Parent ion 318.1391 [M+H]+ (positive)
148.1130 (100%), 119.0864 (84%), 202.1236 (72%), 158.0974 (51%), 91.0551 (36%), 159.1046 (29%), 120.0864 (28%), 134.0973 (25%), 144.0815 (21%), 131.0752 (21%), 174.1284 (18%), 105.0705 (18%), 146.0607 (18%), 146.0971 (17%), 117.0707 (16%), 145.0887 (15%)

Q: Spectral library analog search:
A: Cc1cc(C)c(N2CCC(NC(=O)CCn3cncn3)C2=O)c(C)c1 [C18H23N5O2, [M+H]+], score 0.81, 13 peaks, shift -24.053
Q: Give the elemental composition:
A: C15H19N5OS
Q: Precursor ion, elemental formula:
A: C15H20N5OS+
Q: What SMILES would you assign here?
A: Cc1cc(C)c(N2CCC(Sc3nnc(N)[nH]3)C2=O)c(C)c1
Q: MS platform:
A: Bruker timsTOF Pro 2
Q: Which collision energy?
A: 60 eV
Q: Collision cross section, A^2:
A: 177.7
